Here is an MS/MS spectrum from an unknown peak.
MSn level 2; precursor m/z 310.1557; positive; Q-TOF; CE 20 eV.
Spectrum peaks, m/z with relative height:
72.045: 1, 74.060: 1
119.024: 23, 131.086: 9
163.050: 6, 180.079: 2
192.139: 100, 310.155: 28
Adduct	[M+H]+
Neutral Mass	309.1477
Precursor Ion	C18H20N3O2+
Fragments	192.139 C12H18NO+, 163.050 C8H7N2O2+, 131.086 C10H11+, 119.024 C6H3N2O+
Formula	C18H19N3O2
Rdbe	11
Groups	amide; nitrile; benzene ring; morpholine
Smiles	C1CN(C(=O)c2c[nH]c(C#N)c2)CC(CCc2ccccc2)O1
